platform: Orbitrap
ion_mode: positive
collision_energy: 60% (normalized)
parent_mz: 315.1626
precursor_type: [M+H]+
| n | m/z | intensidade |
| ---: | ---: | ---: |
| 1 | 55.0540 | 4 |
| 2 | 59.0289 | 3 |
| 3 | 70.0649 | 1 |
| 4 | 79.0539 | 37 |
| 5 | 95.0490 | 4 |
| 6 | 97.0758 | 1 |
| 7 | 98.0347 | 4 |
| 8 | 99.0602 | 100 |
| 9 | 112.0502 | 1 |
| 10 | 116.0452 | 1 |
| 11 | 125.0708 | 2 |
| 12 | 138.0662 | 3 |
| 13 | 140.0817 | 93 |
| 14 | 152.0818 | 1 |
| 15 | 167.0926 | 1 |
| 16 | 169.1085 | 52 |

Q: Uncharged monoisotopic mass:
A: 314.1554
Q: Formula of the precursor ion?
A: C14H21F2N4O2+
Q: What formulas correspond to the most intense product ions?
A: 169.1085 C7H13N4O+; 140.0817 C6H10N3O+; 99.0602 C6H8F+; 98.0347 C3H4N3O+; 95.0490 C6H7O+; 79.0539 C6H7+; 55.0540 C4H7+
Q: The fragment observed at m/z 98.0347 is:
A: C3H4N3O+
Q: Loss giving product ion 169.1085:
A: C7H8F2O
Q: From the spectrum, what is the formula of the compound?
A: C14H20F2N4O2
Q: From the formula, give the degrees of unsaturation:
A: 6
Q: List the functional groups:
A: amide; piperidine
Q: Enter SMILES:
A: O=C(C1CCC(F)(F)CC1)N1CCCC(c2nc(=O)[nH][nH]2)C1
Q: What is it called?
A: 5-[1-(4,4-difluorocyclohexanecarbonyl)piperidin-3-yl]-2,3-dihydro-1H-1,2,4-triazol-3-one
